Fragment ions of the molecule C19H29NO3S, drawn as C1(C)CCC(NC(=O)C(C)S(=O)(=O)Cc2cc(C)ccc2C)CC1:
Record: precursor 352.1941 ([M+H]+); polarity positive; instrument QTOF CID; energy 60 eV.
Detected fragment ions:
#mz;Int.
119.0865;100
91.0550;45
117.0706;12
104.0628;10
103.0550;9
77.0388;9
93.0705;5
79.0546;5
115.0552;4
CCS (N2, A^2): 182.3
